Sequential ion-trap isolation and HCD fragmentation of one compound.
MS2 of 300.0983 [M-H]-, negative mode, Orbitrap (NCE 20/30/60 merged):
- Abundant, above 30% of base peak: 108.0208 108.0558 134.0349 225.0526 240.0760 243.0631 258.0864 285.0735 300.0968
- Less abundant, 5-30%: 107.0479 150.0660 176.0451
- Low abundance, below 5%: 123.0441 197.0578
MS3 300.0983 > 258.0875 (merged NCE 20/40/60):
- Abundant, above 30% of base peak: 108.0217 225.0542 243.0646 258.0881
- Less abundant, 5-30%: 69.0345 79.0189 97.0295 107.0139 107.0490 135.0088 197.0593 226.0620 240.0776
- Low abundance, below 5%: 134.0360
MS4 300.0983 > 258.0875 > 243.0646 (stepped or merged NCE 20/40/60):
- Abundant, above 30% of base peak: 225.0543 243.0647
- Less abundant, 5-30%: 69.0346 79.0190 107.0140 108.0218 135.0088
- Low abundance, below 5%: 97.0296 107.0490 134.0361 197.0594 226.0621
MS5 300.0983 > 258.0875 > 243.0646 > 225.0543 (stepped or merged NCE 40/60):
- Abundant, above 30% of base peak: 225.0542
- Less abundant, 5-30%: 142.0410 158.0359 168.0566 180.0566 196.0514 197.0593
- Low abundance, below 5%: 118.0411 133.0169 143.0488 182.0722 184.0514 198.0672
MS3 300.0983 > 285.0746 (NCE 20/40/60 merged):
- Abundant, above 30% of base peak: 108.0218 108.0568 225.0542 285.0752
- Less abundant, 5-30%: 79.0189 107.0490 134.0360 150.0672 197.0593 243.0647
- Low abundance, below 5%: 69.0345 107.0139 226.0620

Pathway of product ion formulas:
C15H14N3O4- -(C2H2O)-> C13H12N3O3- -(CH3)-> C12H9N3O3- -(H2O)-> C12H7N3O2-
C15H14N3O4- -(CH3)-> C14H11N3O4-
{"formula": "C15H15N3O4", "smiles": "COc1ccc(Oc2ncccc2NC(C)=O)c(C(N)=O)c1", "name": "2-{[3-(acetylamino)-2-pyridinyl]oxy}-5-methoxybenzamide"}
